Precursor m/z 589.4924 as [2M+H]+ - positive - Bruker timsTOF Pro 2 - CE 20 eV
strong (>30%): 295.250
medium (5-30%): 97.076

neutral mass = 294.2420
formula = C16H30N4O
fragments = 295.250 C16H31N4O+, 97.076 C5H9N2+
smiles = Cc1n[nH]c(C)c1CNC(=O)N(CC(C)C)CC(C)(C)C
